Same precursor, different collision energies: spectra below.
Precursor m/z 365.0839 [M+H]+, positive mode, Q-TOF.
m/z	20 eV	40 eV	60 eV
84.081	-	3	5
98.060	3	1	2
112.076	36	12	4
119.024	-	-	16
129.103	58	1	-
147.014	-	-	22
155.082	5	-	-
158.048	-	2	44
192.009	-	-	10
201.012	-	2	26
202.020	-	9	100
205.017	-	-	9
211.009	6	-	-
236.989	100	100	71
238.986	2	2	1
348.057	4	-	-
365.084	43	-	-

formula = C16H17ClN4O2S
smiles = CN(C(=O)Nc1ccc(-c2ccc(Cl)s2)nc1)C1CC(C(N)=O)C1
